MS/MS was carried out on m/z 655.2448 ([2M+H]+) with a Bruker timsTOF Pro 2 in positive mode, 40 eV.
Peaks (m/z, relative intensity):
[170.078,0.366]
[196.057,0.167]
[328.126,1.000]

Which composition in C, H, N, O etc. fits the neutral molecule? C18H15F2N3O
2D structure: N#Cc1cccc(CNC(=O)N2CCc3c(F)ccc(F)c3C2)c1
